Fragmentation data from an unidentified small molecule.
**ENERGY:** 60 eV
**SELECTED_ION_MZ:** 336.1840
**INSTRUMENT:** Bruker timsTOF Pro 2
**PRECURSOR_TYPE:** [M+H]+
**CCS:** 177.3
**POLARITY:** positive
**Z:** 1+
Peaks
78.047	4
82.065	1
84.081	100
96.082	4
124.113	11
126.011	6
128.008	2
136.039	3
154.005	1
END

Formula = C18H26ClN3O
Smiles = O=C(CCN1CCC(CN2CCCC2)C1)Nc1ccc(Cl)cc1
